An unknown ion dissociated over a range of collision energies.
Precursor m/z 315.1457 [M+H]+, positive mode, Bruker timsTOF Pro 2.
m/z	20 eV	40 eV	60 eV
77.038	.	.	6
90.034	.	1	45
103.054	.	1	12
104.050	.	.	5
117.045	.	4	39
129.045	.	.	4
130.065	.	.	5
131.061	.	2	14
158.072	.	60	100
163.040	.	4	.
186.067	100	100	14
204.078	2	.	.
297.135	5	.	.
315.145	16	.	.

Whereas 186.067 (C10H8N3O+) is the most intense fragment under gentle conditions, 158.072 (C9H8N3+) prevails under harsh ones.
Question: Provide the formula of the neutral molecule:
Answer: C16H18N4O3
Question: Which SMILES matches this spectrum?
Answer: Cc1nnc(-c2ccc(C(=O)N3CCCC(C(=O)O)C3)cc2)[nH]1
Question: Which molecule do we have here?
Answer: 1-[4-(5-methyl-4H-1,2,4-triazol-3-yl)benzoyl]piperidine-3-carboxylic acid
